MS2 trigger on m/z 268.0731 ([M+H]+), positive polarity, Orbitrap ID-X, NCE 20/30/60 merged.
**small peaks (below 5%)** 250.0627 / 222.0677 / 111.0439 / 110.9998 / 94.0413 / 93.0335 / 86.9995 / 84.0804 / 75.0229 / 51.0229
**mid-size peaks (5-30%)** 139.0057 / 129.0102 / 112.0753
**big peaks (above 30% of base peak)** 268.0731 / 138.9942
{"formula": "C13H14ClNO3", "groups": "carboxylic acid; amide; benzene ring; piperidine; aryl chloride", "smiles": "O=C(O)C1CCN(C(=O)c2ccc(Cl)cc2)CC1"}
